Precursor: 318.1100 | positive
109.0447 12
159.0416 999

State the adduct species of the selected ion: [M+H]+
Formulas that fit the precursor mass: C18H14F3NO (-0.1 ppm), C14H20ClNO5 (-0.9 ppm), C13H20FN3OS2 (-1.4 ppm), C9H17F2N3O7 (-2.3 ppm), C14H21FNO2PS (+4.0 ppm); 26 CHNOPSFCl formulas within 5 ppm
What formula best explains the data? C18H14F3NO
Major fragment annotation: 159.0416 C8H6F3+
From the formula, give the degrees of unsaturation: 11
Functional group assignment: benzene ring; pyridine; trifluoromethyl
Deduced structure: Cc1cc(=O)n(Cc2cccc(C(F)(F)F)c2)c2ccccc12
Which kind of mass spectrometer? Orbitrap ID-X
Which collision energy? 45% (normalized)
